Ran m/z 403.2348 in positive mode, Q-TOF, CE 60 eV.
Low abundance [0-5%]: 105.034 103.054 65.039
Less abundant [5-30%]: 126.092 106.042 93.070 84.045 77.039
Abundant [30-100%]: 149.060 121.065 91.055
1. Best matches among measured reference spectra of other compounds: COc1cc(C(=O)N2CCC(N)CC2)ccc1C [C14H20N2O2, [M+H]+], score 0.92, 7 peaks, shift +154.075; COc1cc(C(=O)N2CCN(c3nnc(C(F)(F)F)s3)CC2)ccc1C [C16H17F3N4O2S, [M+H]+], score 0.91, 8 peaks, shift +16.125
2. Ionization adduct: [M+H]+
3. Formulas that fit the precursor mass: C21H30N4O4 (+2.0 ppm), C21H33ClF2N2O (+6.4 ppm), C19H30N8S (-9.7 ppm); 70 CHNOPSFCl formulas within 10 ppm
4. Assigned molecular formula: C21H30N4O4
5. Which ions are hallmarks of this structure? 105.034 = benzoyl; 77.039 = phenyl
6. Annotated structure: C1(NC(=O)N2CCN(C(=O)c3ccc(C)c(OC)c3)CC2)CC(=O)N(CCC)C1
